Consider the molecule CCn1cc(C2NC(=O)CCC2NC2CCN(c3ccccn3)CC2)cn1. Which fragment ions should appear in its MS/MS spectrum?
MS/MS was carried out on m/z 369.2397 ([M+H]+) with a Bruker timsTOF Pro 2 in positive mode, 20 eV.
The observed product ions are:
107.061 <9> (C6H7N2+); 159.093 <100> (C10H11N2+); 161.108 <37> (C10H13N2+); 178.135 <20> (C10H16N3+); 192.115 <6> (C10H14N3O+); 249.172 <25> (C13H21N4O+); 352.213 <10> (C20H26N5O+); 369.240 <78> (C20H29N6O+)
